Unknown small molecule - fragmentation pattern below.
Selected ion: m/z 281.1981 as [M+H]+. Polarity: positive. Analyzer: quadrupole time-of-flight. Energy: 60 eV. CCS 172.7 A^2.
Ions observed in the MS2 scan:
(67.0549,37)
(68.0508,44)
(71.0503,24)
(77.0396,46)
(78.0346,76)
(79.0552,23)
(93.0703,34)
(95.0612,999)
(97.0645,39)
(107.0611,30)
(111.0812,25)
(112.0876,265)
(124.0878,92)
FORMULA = C14H24N4O2
SMILES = CC(NCC(=O)Nc1c(C)n[nH]c1C)C1CCOCC1
